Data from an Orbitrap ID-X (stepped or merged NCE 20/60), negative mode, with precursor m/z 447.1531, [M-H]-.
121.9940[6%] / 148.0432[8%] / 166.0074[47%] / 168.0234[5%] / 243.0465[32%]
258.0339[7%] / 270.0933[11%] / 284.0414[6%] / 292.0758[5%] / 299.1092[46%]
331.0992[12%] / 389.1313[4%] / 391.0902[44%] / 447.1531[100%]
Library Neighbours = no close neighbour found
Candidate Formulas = C27H26FO3P (0.0 ppm), C21H28N4O3S2 (+0.2 ppm), C13H25Cl2F3N10 (+2.4 ppm), C20H32O7S2 (+3.2 ppm); 122 CHNOPSFCl formulas within 5 ppm
Formula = C21H28N4O3S2
Rdbe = 10
Smiles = CC(C)(C)n1nc2c(c1NC(=O)c1ccc(S(=O)(=O)N3CCCCC3)cc1)CSC2
